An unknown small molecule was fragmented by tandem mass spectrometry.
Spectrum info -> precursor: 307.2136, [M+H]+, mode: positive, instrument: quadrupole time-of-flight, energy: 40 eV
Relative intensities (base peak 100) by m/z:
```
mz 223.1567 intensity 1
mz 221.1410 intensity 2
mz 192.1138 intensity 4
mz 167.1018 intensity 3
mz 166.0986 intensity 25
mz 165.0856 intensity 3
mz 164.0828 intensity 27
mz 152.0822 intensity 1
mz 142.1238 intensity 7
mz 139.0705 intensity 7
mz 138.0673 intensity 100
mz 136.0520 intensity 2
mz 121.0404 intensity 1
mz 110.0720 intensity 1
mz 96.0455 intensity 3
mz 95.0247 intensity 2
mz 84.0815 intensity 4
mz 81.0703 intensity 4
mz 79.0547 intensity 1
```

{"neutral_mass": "306.2056", "precursor_ion": "C16H27N4O2+", "fragments": "166.0986 C8H12N3O+, 164.0828 C8H10N3O+, 138.0673 C6H8N3O+", "formula": "C16H26N4O2", "rdbe": "6", "groups": "tertiary amine, piperazine, pyrimidine", "smiles": "c1cc(OCC)nc(N2CCN(CCC3CCCO3)CC2)n1", "name": "4-ethoxy-2-{4-[2-(oxolan-2-yl)ethyl]piperazin-1-yl}pyrimidine"}
